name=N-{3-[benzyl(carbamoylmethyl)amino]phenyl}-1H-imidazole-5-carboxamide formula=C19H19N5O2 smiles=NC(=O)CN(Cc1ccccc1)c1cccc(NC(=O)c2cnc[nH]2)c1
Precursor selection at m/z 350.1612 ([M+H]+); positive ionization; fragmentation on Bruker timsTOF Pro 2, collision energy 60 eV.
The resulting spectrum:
91.055 1000 [C7H7+]
95.025 451 [C4H3N2O+]
211.124 192 [C14H15N2+]
121.077 174 [C7H9N2+]
106.066 84 [C7H8N+]
133.077 75 [C8H9N2+]
194.095 35
165.071 33 [C13H9+]
93.058 28 [C6H7N+]
120.069 22 [C7H8N2+]
Collision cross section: 188.1
